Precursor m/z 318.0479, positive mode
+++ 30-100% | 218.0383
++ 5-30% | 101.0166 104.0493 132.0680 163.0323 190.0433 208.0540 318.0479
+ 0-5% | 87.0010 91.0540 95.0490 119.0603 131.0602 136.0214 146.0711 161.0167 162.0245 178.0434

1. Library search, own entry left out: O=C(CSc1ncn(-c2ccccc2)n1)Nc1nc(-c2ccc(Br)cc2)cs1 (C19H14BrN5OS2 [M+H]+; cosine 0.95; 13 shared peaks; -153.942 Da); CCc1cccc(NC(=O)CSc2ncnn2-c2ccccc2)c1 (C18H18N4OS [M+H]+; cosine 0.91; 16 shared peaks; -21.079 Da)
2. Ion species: [M+H]+
3. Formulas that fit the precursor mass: C12H10ClF6N (+0.1 ppm), C13H11N5OS2 (+0.4 ppm), C10H9F2N5O3S (+3.8 ppm), C17H10ClF2NO (-4.0 ppm), C9H12Cl2F3N5 (-4.9 ppm); 36 CHNOPSFCl formulas within 5 ppm
4. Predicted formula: C13H11N5OS2
5. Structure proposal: O=C(CSc1ncn(-c2ccccc2)n1)Nc1nccs1
6. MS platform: Orbitrap ID-X
7. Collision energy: stepped or merged NCE 15/20/30/60
